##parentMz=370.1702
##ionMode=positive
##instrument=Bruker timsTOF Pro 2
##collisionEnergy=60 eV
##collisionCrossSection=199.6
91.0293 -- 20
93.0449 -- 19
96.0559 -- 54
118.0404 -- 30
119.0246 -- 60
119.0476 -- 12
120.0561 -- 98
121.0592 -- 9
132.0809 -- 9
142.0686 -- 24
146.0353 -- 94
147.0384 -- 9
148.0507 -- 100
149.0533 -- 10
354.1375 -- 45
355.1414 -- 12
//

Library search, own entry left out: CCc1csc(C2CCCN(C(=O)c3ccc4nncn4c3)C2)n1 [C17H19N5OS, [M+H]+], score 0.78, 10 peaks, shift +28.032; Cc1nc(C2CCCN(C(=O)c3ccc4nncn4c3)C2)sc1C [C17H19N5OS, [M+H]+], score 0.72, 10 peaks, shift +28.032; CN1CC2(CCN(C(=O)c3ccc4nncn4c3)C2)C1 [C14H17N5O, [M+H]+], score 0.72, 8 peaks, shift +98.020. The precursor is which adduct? [M+H]+. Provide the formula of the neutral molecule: C19H23N5OS. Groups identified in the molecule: amide; pyridine; piperidine; thiazole. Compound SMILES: CC(C)(C)c1csc(C2CCN(C(=O)c3ccc4nncn4c3)CC2)n1. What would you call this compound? 4-(4-tert-butyl-1,3-thiazol-2-yl)-1-{[1,2,4]triazolo[4,3-a]pyridine-6-carbonyl}piperidine.
